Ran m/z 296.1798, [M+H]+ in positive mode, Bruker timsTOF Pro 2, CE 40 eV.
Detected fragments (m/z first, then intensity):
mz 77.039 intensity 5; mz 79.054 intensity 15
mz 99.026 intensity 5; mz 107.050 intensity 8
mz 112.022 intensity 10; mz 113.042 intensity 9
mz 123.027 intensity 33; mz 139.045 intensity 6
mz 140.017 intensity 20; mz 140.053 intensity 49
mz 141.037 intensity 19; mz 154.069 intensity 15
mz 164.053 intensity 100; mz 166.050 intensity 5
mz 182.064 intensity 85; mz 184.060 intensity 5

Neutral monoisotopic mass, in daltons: 295.1718. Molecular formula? C15H25N3OS. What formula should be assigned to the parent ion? C15H26N3OS+. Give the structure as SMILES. CNCC1CCN(C(=O)c2sc(C)nc2CC(C)C)C1.
